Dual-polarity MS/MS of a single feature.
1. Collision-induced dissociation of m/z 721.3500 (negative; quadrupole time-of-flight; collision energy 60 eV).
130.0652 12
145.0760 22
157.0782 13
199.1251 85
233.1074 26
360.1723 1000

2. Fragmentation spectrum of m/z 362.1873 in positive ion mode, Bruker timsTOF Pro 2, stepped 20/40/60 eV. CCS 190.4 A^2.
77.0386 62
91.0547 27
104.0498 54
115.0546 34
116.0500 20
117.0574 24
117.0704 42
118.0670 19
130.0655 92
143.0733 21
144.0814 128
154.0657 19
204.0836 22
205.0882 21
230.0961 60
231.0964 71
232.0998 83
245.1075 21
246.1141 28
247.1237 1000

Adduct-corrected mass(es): 361.1786 from 721.3500 as [2M-H]-; 361.1800 from 362.1873 as [M+H]+.
1. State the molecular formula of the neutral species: C22H23N3O2
2. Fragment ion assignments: from the [M+H]+ precursor, 247.1237 C17H15N2+; 232.0998 C16H12N2+; 230.0961 C17H12N+; 77.0386 C6H5+
3. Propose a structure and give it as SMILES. Cc1ccccc1-c1nn(-c2ccccc2)cc1CN1CCC(C(=O)O)C1
4. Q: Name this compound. 1-{[3-(2-methylphenyl)-1-phenyl-1H-pyrazol-4-yl]methyl}pyrrolidine-3-carboxylic acid
